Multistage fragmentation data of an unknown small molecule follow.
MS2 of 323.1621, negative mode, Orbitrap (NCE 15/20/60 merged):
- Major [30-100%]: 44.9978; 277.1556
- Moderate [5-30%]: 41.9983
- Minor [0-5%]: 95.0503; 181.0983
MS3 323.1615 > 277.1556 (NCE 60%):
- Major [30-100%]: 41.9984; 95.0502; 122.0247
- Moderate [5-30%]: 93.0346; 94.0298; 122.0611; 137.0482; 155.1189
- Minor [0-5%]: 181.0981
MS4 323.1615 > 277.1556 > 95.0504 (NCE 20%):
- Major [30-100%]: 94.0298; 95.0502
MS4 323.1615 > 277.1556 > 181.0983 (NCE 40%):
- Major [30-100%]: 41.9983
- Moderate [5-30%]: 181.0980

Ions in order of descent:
C16H23N2O5- -(CH2O2)-> C15H21N2O3- -(C9H14N2O2)-> C6H7O-
C16H23N2O5- -(CH2O2)-> C15H21N2O3- -(C6H8O)-> C9H13N2O2-
adduct	[M+HCOO]-
formula	C15H22N2O3
smiles	c1(C)coc(C)c1C(=O)NCC(=O)NC1CCCCC1
